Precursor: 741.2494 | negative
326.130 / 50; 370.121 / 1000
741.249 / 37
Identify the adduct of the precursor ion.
[2M-H]-
What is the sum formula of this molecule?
C19H18FN3O4
What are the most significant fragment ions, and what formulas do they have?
370.121 C19H17FN3O4-
Instrument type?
Bruker timsTOF Pro 2
Which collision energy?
20 eV
CCS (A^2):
259.9
